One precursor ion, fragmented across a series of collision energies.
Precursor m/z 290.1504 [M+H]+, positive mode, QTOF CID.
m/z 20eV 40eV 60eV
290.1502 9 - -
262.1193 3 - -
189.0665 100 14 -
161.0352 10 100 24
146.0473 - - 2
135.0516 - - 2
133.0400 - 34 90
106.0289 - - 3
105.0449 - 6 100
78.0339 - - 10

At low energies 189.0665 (C10H9N2O2+) dominates the spectrum; 105.0449 (C6H5N2+) does so at high energies.
Predicted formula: C15H19N3O3
Compound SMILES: CCOc1nc2ccc(C(=O)NCC3CCCO3)cc2[nH]1
